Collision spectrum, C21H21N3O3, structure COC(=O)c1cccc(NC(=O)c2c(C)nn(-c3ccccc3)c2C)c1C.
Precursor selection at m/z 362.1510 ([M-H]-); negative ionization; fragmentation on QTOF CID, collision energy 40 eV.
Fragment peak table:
TALL (> 30 %): [171.0930]
MEDIUM (5–30 %): [95.0624,130.0652,362.1508]
SHORT (≤ 5 %): [116.0492,169.0762,190.0529,286.1328]
